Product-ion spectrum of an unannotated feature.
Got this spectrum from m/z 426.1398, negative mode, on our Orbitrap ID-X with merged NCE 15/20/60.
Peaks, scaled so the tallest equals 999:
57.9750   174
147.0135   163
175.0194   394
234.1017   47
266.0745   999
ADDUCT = [M-H]-
FORMULA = C24H21N5OS
SMILES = Cc1[nH]c(=O)c(C#N)c(C)c1CSc1nnc(-c2ccccc2)n1Cc1ccccc1
